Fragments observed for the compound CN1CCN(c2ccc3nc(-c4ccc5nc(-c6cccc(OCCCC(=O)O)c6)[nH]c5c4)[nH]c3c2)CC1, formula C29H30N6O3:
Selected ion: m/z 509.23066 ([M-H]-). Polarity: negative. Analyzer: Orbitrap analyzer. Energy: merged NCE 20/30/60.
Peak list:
Intermediate [5-30%]: 339.11139 352.11963 364.11868. Dominant [30-100%]: 423.19235 509.22890.
